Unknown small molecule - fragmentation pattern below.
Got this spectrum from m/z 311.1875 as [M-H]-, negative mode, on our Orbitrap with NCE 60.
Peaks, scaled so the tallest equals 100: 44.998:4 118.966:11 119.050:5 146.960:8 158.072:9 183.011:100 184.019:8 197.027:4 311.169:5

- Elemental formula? C18H24N4O
- Predicted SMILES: Cc1ccc2ncnc(NC3CCN(C4CCOC4)CC3)c2c1
